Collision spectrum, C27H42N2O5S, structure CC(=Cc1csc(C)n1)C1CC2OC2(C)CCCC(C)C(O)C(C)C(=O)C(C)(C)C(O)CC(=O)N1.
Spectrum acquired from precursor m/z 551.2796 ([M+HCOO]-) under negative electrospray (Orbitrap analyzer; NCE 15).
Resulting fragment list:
405.1837	100
505.2719	37	C27H41N2O5S-
